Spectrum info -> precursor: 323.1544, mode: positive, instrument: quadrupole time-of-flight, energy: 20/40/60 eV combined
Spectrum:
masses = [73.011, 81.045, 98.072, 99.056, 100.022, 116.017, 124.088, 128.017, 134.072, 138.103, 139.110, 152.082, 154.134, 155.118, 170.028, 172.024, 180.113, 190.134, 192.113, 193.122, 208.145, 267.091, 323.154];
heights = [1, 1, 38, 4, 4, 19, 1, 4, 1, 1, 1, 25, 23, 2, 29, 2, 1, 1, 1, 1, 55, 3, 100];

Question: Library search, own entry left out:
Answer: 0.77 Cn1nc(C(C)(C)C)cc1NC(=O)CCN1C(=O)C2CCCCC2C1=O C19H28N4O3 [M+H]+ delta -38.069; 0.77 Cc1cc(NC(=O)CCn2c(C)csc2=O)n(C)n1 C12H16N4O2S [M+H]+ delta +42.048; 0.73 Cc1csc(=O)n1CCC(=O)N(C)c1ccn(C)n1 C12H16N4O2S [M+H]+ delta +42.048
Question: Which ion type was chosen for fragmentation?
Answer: [M+H]+
Question: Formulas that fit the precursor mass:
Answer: C16H28Cl2O2 (+1.5 ppm), C15H22N4O2S (+2.4 ppm), C20H19FN2O (-3.2 ppm); 39 CHNOPSFCl formulas within 10 ppm
Question: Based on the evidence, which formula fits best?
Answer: C15H22N4O2S
Question: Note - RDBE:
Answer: 7
Question: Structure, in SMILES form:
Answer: c1(C)csc(=O)n1CCC(=O)Nc1cc(C(C)(C)C)nn1C
